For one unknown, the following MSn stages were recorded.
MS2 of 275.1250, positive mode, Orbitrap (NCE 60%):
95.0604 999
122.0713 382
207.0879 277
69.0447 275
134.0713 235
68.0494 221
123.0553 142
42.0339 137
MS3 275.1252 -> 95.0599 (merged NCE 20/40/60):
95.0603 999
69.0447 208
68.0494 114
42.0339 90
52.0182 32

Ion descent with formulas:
C12H15N6O2+ -(C7H8N4O2)-> C5H7N2+
{"adduct": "[M+H]+", "formula": "C12H14N6O2", "smiles": "Cn1c(=O)c2c(ncn2CCn2cccn2)n(C)c1=O"}
